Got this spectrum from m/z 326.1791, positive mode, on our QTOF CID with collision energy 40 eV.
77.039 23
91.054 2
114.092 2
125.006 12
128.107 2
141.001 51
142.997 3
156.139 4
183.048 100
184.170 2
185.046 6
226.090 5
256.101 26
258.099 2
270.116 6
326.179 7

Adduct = [M+H]+
Candidate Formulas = C14H28FNO4S (-1.5 ppm), C17H27NO3S (+2.0 ppm), C14H26ClF2N3O (-4.4 ppm), C14H29Cl2N3O (+9.4 ppm); 26 CHNOPSFCl formulas within 10 ppm
Formula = C17H27NO3S
Diagnostic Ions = 77.039 = phenyl
Smiles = CC(C)(C)C1CN(CCCS(=O)(=O)c2ccccc2)CCO1
